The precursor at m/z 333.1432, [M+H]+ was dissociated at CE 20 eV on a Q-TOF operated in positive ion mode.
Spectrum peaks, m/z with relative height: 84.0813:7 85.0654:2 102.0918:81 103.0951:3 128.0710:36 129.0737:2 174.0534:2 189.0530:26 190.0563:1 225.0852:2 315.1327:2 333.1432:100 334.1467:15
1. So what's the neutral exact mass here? 332.1348
2. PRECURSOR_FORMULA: C15H20F3N2O3+
3. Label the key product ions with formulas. 189.0530 C9H8F3O+, 128.0710 C6H10NO2+, 102.0918 C5H12NO+, 84.0813 C5H10N+
4. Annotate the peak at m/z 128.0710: C6H10NO2+
5. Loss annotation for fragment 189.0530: C6H12N2O2
6. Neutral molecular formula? C15H19F3N2O3
7. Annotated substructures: alcohol, methoxy, urea, benzene ring, pyrrolidine, trifluoromethyl
8. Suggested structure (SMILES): c1(C(NC(=O)N2CCCC2CO)C(F)(F)F)ccc(OC)cc1
9. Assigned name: 2-(hydroxymethyl)-N-[2,2,2-trifluoro-1-(4-methoxyphenyl)ethyl]pyrrolidine-1-carboxamide
